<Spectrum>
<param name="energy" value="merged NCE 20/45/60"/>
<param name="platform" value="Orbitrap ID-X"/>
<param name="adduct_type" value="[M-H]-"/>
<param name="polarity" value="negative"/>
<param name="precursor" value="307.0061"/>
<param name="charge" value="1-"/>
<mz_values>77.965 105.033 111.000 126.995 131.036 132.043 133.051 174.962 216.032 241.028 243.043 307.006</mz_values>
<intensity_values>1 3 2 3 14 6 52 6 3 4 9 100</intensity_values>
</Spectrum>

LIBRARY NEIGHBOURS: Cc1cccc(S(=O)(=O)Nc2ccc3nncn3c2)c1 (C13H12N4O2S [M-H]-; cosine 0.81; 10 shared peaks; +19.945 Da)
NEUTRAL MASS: 308.0135
FORMULA: C12H9ClN4O2S
SMILES: O=S(=O)(Nc1cccn2ncnc12)c1ccc(Cl)cc1
NAME: 4-CHLORO-N-{[1,2,4]TRIAZOLO[1,5-A]PYRIDIN-8-YL}BENZENE-1-SULFONAMIDE
